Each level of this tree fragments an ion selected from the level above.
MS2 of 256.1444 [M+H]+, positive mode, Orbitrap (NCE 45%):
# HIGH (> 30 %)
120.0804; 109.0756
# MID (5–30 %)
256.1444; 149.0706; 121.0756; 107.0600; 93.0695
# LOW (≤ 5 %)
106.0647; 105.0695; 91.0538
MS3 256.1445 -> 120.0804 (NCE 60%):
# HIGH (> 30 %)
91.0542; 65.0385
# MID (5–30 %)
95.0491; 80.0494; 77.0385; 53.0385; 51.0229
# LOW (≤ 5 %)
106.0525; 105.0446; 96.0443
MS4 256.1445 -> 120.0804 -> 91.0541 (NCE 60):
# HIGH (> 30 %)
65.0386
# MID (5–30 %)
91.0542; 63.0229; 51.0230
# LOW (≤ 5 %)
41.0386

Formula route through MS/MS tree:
C15H18N3O+ -(C7H8N2O)-> C8H10N+ -(CH3N)-> C7H7+
Chemical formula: C15H17N3O. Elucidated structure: Cc1ccccc1NC(=O)Cn1ccnc1C1CC1.
